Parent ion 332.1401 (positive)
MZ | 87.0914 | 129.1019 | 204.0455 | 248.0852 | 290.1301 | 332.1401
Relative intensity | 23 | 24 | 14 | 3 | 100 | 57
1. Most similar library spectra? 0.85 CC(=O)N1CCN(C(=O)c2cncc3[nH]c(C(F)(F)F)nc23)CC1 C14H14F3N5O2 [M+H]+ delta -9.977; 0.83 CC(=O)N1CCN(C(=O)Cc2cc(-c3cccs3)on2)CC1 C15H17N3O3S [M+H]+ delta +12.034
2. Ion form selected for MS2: [M+H]+
3. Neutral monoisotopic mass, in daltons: 331.1332
4. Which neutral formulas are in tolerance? C17H18FN3O3 (-1.2 ppm), C11H26ClN3O4S (-1.3 ppm), C20H17N3O2 (+2.3 ppm); 30 CHNOPSFCl formulas within 5 ppm
5. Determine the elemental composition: C17H18FN3O3
6. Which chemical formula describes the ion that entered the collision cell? C17H19FN3O3+
7. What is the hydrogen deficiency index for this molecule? 10
8. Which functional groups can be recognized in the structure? amide; benzene ring; piperazine; aryl fluoride
9. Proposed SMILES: CC(=O)N1CCN(C(=O)Cc2cc(-c3ccc(F)cc3)on2)CC1
10. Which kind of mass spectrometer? Orbitrap ID-X
11. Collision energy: NCE 20
